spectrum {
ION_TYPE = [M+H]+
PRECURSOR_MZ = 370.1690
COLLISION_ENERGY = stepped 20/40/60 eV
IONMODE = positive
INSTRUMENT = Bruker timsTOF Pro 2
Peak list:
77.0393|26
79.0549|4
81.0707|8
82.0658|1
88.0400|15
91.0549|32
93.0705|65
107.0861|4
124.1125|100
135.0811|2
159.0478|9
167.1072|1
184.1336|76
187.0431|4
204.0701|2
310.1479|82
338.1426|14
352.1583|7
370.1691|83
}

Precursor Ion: C18H28NO5S+
Fragments: 310.1479 C16H24NO3S+; 184.1336 C10H18NO2+; 124.1125 C8H14N+
Formula: C18H27NO5S
Rdbe: 6
Smiles: COC(=O)C1CC2CCCCC2N1C(=O)C1CC12CCS(=O)(=O)CC2
